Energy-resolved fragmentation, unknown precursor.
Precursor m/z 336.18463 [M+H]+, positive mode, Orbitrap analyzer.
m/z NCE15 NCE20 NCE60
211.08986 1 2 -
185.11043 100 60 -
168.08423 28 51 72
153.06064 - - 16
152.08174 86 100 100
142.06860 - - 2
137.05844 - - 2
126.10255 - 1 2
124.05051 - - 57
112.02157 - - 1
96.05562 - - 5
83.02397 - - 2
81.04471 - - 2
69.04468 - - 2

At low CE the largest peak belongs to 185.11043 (C9H17N2S+); by high CE, 152.08174 (C7H10N3O+) is largest.
{"fragments": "185.11043 C9H17N2S+; 168.08423 C9H14NS+; 153.06064 C8H11NS+; 152.08174 C7H10N3O+; 124.05051 C5H6N3O+", "formula": "C16H25N5OS", "name": "1-[1-(4-tert-butyl-1,3-thiazol-2-yl)ethyl]-3-(3-ethyl-1-methyl-1H-pyrazol-5-yl)urea", "smiles": "CCc1cc(NC(=O)NC(C)c2nc(C(C)(C)C)cs2)n(C)n1"}
